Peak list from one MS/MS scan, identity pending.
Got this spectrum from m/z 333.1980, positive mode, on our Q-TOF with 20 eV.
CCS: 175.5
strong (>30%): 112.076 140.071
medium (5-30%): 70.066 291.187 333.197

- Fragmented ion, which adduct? [M+H]+
- From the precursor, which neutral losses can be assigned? C2H2O (ketene) to 291.187
- Based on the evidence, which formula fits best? C19H25FN2O2
- Elucidated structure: CC(=O)N1CCCC1C(=O)NCC1(c2ccc(F)cc2)CCCC1
